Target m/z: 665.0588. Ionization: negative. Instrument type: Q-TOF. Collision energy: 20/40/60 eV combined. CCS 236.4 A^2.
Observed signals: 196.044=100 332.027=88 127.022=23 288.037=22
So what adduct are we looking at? [2M-H]-. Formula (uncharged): C12H15NO6S2. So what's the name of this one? 4-[4-(methoxymethyl)thiophene-2-carbonyl]-1,1-dioxo-1lambda6-thiomorpholine-3-carboxylic acid. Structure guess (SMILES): COCc1csc(C(=O)N2CCS(=O)(=O)CC2C(=O)O)c1.
